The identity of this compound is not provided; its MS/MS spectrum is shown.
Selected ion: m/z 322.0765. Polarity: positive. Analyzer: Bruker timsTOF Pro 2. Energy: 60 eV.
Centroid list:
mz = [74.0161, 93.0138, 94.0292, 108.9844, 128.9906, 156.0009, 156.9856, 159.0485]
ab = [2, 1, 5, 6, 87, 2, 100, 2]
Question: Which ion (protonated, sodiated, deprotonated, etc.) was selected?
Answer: [M+H]+
Question: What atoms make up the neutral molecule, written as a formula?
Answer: C15H13ClFN3O2
Question: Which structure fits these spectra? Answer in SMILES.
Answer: c1c(NC(=O)c2cc(F)cc(Cl)c2)ccnc1C(=O)N(C)C
